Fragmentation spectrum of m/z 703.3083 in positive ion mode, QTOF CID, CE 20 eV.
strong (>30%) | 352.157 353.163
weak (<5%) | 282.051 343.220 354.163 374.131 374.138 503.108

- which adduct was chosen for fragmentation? [2M+H]+
- Best-fit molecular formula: C16H19F2N5O2
